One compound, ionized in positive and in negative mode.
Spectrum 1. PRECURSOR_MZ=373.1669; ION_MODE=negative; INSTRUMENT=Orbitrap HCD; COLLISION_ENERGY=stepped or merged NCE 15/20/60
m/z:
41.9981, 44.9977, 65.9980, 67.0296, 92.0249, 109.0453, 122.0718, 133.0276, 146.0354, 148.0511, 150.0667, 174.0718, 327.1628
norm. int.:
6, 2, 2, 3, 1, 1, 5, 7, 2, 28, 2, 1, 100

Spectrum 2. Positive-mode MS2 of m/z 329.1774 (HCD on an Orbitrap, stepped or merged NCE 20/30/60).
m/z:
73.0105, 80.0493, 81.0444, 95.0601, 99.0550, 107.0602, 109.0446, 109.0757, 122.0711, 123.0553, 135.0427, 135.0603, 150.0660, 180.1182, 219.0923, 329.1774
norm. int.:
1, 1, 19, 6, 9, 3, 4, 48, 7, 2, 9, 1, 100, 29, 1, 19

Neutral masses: 328.1687 from 373.1669 as [M+HCOO]-; 328.1701 from 329.1774 as [M+H]+.
{"formula": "C18H21FN4O", "fragments": "from the [M+H]+ precursor, 180.1182 C11H15FN+, 150.0660 C7H8N3O+, 109.0757 C6H9N2+, 99.0550 C4H7N2O+, 81.0444 C4H5N2+", "name": "N-(2-ethylpyrimidin-5-yl)-3-[(4-fluorophenyl)methyl]pyrrolidine-1-carboxamide", "smiles": "CCc1ncc(NC(=O)N2CCC(Cc3ccc(F)cc3)C2)cn1"}
